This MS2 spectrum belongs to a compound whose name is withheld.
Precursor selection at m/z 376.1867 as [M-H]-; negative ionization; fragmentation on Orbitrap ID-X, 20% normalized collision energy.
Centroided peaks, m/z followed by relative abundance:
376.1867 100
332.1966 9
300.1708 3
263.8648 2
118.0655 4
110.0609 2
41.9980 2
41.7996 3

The [M-H]- assignment implies a neutral mass of 376.1867 + 1.0073 = 377.1940 Da.
Considering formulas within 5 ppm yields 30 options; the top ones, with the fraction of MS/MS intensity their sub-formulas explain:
C13H28N7O4P -0.2 ppm, 80%
C14H28ClN7O3 -0.6 ppm, 80%
C19H27N3O5 -2.9 ppm, 80%
Tied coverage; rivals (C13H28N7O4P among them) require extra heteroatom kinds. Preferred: C19H27N3O5, -2.9 ppm, RDBE 8.
Working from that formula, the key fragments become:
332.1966 C18H26N3O3-, loss of carbon dioxide (CO2)
300.1708 C17H22N3O2-, loss of C2H4O3
118.0655 C8H8N-, loss of C11H18N2O5
Portions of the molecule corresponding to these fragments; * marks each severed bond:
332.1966 *c1ccc(CCNC(=O)C2CCN(C(=O)N(C)C)CC2)c(OC)c1
300.1708 *c1ccc(CCNC(=O)C2CCN(C(=O)N(C)C)CC2)c(*)c1
Structure: COc1cc(C(=O)O)ccc1CCNC(=O)C1CCN(C(=O)N(C)C)CC1 (C19H27N3O5).
